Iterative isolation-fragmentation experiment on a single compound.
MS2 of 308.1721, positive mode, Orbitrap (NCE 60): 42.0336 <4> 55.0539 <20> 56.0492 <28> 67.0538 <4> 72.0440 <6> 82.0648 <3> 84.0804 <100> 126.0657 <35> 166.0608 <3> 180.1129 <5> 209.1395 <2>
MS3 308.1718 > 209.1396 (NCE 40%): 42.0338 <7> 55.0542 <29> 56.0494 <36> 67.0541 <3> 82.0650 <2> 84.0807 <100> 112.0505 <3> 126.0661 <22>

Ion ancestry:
C14H22N5O3+ -(C4H5NO2)-> C10H17N4O+
Adduct	[M+H]+
Formula	C14H21N5O3
Smiles	COc1nccnc1NC1CCN(C(=O)CNC(C)=O)CC1
Name	N-(2-{4-[(3-METHOXYPYRAZIN-2-YL)AMINO]PIPERIDIN-1-YL}-2-OXOETHYL)ACETAMIDE
